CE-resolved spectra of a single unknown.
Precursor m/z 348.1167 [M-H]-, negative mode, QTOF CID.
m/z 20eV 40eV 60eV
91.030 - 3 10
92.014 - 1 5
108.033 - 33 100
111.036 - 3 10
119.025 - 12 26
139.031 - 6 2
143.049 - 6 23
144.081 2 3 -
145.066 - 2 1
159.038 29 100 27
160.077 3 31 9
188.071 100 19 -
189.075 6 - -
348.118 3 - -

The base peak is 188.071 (C11H10NO2-) when the collision energy is low and 108.033 (C5H4N2O-) when it is high.
Major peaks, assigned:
188.071 C11H10NO2-, 160.077 C10H10NO-, 159.038 C6H5F2N2O-, 143.049 C10H7O-, 119.025 C6H3N2O-, 108.033 C5H4N2O-
Formula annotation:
C17H17F2N3O3
Report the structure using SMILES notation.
c1(OC(F)F)ccc(NC(=O)NC2c3ccccc3CCC2O)cn1
Identity:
rac-1-[6-(difluoromethoxy)pyridin-3-yl]-3-[(1R,2S)-2-hydroxy-1,2,3,4-tetrahydronaphthalen-1-yl]urea
